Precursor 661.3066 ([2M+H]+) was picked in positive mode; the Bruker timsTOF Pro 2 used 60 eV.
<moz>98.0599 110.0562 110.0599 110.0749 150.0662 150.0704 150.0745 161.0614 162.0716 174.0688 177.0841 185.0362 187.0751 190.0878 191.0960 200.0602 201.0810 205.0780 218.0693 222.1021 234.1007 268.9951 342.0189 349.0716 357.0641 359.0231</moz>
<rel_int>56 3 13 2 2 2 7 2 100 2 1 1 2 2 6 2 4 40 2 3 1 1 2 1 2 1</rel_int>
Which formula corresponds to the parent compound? C17H19FN4O2
Substructure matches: urea; benzene ring; indole; aryl fluoride
Annotation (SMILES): Cc1noc(C)c1CNC(=O)NCCc1c[nH]c2cc(F)ccc12
Compound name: 3-[(3,5-dimethyl-1,2-oxazol-4-yl)methyl]-1-[2-(6-fluoro-1H-indol-3-yl)ethyl]urea
